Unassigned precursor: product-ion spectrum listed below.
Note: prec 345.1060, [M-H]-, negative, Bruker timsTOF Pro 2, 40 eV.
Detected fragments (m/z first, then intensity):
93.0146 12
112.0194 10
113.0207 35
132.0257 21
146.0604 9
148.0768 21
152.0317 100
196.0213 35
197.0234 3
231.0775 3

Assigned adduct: [M-H]-. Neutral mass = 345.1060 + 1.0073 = 346.1133 Da.
formula_candidates=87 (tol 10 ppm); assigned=C18H16F2N2O3; error=+1.1 ppm; rdbe=11
Explained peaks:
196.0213 C9H4F2NO2-, loss of C9H11NO
152.0317 C8H4F2N-, loss of C10H11NO3
148.0768 C9H10NO-, loss of C9H5F2NO2
132.0257 C8H3FN-, loss of C10H12FNO3
113.0207 C6H3F2-, loss of C12H12N2O3
112.0194 C8H2N-, loss of C10H13F2NO3
93.0146 C6H2F-, loss of C12H13FN2O3
Fragment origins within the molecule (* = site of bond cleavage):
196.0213 *C(=O)CNC(=O)c1cc(F)cc(F)c1
148.0768 *N(C)c1ccc2c(c1)CCO2
113.0207 *c1cc(F)cc(F)c1
Taken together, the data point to C(NC(=O)c1cc(F)cc(F)c1)C(=O)N(C)c1ccc2c(c1)CCO2 (C18H16F2N2O3).
